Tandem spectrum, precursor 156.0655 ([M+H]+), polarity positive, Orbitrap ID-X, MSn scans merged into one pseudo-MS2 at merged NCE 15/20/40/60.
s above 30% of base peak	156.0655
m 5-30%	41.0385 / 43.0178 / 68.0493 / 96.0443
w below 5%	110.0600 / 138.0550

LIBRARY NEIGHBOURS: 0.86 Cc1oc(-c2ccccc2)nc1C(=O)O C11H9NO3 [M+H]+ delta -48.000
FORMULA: C7H9NO3
NEUTRAL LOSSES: H2O (water) to 138.0550; CH2O2 (formic acid (or H2O + CO)) to 110.0600
RDBE: 4
SMILES: CCc1nc(C(=O)O)c(C)o1
